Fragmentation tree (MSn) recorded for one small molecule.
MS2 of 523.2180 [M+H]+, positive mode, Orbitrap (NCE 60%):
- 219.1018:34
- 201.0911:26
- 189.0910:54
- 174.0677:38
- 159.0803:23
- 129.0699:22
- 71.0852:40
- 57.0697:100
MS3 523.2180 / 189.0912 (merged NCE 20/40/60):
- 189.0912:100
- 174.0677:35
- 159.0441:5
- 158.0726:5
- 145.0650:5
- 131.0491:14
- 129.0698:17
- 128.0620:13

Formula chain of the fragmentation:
C26H35O11+, minus C14H22O9 gives C12H13O2+
Question: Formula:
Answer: C26H34O11
Question: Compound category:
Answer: Lignans, neolignans and related compounds > Lignan glycosides
Question: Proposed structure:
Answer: COc1cc(C2c3cc(O)c(OC)cc3CC(CO)C2COC2OC(CO)C(O)C(O)C2O)ccc1O
Question: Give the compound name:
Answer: Isolariciresinol 9'-O-glucoside
